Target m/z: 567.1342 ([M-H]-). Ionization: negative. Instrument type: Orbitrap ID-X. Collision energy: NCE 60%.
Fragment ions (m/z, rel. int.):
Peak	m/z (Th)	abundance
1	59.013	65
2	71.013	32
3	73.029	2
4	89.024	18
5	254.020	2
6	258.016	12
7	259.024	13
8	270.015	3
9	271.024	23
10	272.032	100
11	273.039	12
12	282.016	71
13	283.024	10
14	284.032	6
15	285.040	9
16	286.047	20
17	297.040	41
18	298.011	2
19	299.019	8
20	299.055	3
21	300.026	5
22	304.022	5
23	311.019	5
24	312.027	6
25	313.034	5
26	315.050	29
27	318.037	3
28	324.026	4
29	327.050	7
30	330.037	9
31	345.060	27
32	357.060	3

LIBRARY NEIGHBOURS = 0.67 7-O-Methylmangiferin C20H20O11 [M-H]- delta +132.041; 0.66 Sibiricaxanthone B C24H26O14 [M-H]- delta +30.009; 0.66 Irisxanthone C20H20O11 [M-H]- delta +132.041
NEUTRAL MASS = 568.1428
FORMULA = C25H28O15
FRAGMENTS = 297.040 C16H9O6-, 282.016 C15H6O6-, 272.032 C14H8O6-, 71.013 C3H3O2-, 59.013 C2H3O2-
RDBE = 12
CLASS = Organoheterocyclic compounds / Benzopyrans
NAME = Polygalaxanthone XI
SMILES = COc1cc2c(=O)c3c(O)c(C4OC(CO)C(O)C(O)C4OC4OCC(O)(CO)C4O)c(O)cc3oc2cc1O
REPORTED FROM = Polygala tenuifolia
